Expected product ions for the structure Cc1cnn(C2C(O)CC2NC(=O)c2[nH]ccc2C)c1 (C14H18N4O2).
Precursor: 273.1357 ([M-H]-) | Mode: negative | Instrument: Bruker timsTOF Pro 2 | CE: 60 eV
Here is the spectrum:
# abundant [above 30% of base peak]
81.0466 [C4H5N2-]	80.0513 [C5H6N-]
# less abundant [5-30%]
105.0463 [C6H5N2-]
# low abundance [below 5%]
79.0300 [C4H3N2-]
